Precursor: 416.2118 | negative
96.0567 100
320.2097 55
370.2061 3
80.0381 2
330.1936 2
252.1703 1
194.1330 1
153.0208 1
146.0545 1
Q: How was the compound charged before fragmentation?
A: [M+HCOO]-
Q: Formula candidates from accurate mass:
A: C17H27F2N5O2 (+0.9 ppm), C19H30FNO5 (+7.5 ppm), C22H27F2N3 (-10.0 ppm); 41 CHNOPSFCl formulas within 10 ppm
Q: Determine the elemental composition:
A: C17H27F2N5O2
Q: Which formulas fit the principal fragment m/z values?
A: 370.2061 C17H26F2N5O2-; 320.2097 C16H26N5O2-; 96.0567 C4H6N3-
Q: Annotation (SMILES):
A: O=C(NCc1nccn1C(F)F)NCC1(N2CCOCC2)CCCCC1
Q: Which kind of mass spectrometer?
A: Bruker timsTOF Pro 2
Q: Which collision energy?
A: 40 eV
Q: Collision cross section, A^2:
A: 197.3
